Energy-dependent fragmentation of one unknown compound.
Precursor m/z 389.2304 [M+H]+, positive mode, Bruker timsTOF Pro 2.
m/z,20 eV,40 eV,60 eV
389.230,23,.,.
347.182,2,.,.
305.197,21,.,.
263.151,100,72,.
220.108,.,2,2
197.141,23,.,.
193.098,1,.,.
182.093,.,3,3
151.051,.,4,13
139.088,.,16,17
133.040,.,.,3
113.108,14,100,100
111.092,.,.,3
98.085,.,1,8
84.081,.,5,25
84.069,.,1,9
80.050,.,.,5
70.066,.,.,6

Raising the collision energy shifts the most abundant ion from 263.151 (C13H19N4O2+) to 113.108 (C6H13N2+).
Question: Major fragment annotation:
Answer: 305.197 C16H25N4O2+, 263.151 C13H19N4O2+, 197.141 C9H17N4O+, 151.051 C7H7N2O2+, 139.088 C7H11N2O+, 113.108 C6H13N2+, 84.081 C5H10N+
Question: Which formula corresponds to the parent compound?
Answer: C19H28N6O3
Question: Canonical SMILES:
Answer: Cc1noc(C(C)N2CCN(C(=O)NCc3ccnc(OC(C)C)c3)CC2)n1
